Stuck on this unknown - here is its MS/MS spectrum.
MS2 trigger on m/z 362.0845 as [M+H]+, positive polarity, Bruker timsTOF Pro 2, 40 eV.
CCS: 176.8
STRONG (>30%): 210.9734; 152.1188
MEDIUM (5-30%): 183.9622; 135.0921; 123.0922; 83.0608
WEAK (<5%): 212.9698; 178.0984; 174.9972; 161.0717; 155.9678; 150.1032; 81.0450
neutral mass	361.0764
precursor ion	C16H17ClN5OS+
fragments	210.9734 C8H4ClN2OS+, 152.1188 C8H14N3+, 135.0921 C8H11N2+
formula	C16H16ClN5OS
rdbe	11
groups	amide, piperidine, thiophene, pyrazole, aryl chloride
smiles	O=C(c1c[nH]nc1-c1ccc(Cl)s1)N1CCCC(c2ccn[nH]2)C1
name	1-[3-(5-chlorothiophen-2-yl)-1H-pyrazole-4-carbonyl]-3-(1H-pyrazol-5-yl)piperidine
